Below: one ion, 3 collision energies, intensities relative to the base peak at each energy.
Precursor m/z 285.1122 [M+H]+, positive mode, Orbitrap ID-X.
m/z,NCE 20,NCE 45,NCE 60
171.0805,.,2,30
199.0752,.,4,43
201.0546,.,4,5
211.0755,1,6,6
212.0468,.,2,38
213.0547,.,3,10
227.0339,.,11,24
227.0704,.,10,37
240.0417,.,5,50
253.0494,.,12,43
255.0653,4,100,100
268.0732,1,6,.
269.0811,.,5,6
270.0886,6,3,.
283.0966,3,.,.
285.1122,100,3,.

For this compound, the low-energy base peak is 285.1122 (C17H17O4+) and the high-energy base peak is 255.0653 (C15H11O4+).
Write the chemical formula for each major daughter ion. 255.0653 C15H11O4+, 240.0417 C14H8O4+, 227.0704 C14H11O3+, 212.0468 C13H8O3+, 199.0752 C13H11O2+
Give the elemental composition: C17H16O4
Known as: Furopinnarin
Translate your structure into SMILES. C=CC(C)(C)c1c2occc2c(OC)c2ccc(=O)oc12
